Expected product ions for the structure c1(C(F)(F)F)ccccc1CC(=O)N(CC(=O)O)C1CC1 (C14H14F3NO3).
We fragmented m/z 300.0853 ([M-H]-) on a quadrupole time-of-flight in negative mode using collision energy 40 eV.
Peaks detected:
(86.0248,9) (114.0558,100) (159.0612,2) (165.0148,3)
(185.0221,35)
